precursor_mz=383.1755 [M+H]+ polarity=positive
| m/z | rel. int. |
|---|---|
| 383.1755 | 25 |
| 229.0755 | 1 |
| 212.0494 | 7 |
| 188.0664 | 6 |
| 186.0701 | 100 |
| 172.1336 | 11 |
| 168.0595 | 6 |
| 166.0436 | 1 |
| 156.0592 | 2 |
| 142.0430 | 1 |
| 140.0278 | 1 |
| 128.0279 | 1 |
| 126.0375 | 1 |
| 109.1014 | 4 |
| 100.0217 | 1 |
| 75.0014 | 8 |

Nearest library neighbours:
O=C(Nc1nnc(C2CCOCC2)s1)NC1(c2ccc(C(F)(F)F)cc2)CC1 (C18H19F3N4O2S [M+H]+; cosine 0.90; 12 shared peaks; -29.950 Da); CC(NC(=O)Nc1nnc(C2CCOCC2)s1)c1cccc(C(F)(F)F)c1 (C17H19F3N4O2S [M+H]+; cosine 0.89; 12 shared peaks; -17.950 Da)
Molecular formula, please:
C17H26N4O4S
The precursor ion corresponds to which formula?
C17H27N4O4S+
For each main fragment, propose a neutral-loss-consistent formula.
186.0701 C7H12N3OS+, 172.1336 C9H18NO2+, 168.0595 C7H10N3S+, 109.1014 C8H13+
What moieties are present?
carboxylic acid, urea
2D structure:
CC(NC(=O)Nc1nnc(C2CCOCC2)s1)C1CC(C(=O)O)C1(C)C
Instrument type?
Bruker timsTOF Pro 2
Collision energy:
stepped 20/40/60 eV
CCS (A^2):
196.8
